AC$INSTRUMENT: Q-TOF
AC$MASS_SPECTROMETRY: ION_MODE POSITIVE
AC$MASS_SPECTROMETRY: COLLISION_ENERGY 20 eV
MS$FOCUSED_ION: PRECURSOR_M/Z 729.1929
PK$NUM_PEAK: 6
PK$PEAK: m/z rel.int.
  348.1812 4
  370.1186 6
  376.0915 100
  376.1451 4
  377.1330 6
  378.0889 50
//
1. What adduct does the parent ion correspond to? [2M+Na]+
2. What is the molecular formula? C17H20ClNO5
3. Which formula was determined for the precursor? C34H40Cl2N2NaO10+
4. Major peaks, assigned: 376.0915 C17H20ClNNaO5+
